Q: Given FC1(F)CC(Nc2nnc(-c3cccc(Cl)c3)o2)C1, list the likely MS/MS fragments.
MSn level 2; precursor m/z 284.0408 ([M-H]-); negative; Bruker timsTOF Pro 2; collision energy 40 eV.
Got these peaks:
91.030:999 111.035:619 132.018:406 [C6H2N3O-] 132.024:188 151.007:114 151.010:233 152.023:90 [C9H2N3-] 152.028:40 179.001:644 [C8H4ClN2O-] 244.042:88 [C10H9ClF2N3-]
